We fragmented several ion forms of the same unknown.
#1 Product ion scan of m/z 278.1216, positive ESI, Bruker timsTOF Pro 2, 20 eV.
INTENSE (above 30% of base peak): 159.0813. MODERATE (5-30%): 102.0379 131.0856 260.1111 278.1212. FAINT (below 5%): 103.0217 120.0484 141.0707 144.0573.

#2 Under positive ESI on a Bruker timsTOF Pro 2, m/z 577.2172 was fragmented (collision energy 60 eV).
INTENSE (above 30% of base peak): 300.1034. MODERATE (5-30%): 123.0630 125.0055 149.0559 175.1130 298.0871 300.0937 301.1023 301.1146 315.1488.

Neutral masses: 277.1143 from 278.1216 as [M+H]+; 277.1140 from 577.2172 as [2M+Na]+.
Formula	C15H19NO2S
Fragments	from the [2M+Na]+ precursor, 300.1034 C15H19NNaO2S+
Smiles	Cc1ccccc1C1CC1C(=O)NC1CCS(=O)C1
